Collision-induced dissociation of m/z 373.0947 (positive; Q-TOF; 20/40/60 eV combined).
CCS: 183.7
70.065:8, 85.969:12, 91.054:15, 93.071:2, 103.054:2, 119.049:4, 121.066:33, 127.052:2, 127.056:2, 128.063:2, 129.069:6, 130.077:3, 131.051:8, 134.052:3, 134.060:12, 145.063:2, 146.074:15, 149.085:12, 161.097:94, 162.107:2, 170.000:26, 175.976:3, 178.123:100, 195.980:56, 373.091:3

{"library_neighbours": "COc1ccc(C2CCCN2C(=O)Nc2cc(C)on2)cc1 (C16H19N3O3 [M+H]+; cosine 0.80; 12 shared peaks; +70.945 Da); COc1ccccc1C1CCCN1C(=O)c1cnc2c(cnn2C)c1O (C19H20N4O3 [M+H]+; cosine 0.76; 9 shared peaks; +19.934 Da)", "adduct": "[M+H]+", "candidate_formulas": "C15H15F3N4O2S (+1.7 ppm), C17H16N4O4S (-4.8 ppm), C8H18ClF4N6O2P (+5.6 ppm); 155 CHNOPSFCl formulas within 10 ppm", "formula": "C15H15F3N4O2S", "fragments": "195.980 C4HF3N3OS+, 178.123 C11H16NO+, 170.000 C3H3F3N3S+, 161.097 C11H13O+, 91.054 C7H7+", "name": "1-[cyclopropyl(4-methoxyphenyl)methyl]-3-[5-(trifluoromethyl)-1,3,4-thiadiazol-2-yl]urea", "smiles": "COc1ccc(C(NC(=O)Nc2nnc(C(F)(F)F)s2)C2CC2)cc1"}
